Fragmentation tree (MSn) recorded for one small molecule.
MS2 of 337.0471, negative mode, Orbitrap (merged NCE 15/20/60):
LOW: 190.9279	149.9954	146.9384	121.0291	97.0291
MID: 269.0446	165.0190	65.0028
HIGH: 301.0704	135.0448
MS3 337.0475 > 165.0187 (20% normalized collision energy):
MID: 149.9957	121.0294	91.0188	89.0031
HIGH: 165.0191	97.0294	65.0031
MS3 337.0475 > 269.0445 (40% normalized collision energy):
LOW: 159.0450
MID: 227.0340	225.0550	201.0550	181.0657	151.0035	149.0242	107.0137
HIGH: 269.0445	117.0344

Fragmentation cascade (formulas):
C16H14ClO6- -(C8H9ClO2)-> C8H5O4-
C16H14ClO6- -(CH5ClO)-> C15H9O5-
{"adduct": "[M+Cl]-", "formula": "C16H14O6", "class": "Phenylpropanoids and polyketides > Flavonoids > O-methylated flavonoids", "smiles": "COc1cc(O)c2c(c1)OC(c1cc(O)cc(O)c1)CC2=O", "name": "Blumeatin", "reported_from": "Vitex agnus-castus, Dodonaea viscosa"}
